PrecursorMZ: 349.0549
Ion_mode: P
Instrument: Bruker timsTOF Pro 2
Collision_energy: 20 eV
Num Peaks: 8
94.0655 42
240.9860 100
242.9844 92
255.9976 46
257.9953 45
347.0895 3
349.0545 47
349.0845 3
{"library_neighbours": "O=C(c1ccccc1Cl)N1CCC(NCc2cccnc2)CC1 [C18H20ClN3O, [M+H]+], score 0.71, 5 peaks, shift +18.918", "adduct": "[M+H]+", "formula": "C16H17BrN2O2", "groups": "secondary amine; benzene ring; pyridine; aryl bromide", "name": "[(9-bromo-3,4-dihydro-2H-1,5-benzodioxepin-7-yl)methyl][(pyridin-3-yl)methyl]amine", "smiles": "Brc1cc(CNCc2cccnc2)cc2c1OCCCO2"}
